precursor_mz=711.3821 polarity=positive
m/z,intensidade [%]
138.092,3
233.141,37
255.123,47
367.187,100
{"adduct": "[2M+Na]+", "formula": "C17H24N6O2", "fragments": "255.123 C12H16N4NaO+, 233.141 C12H17N4O+, 138.092 C8H12NO+", "smiles": "n1oc(C(C)N2CCC(C(=O)Nc3ncccn3)CC2)nc1CCC", "instrument": "Bruker timsTOF Pro 2", "collision_energy": "20/40/60 eV combined", "ccs": "260.4"}
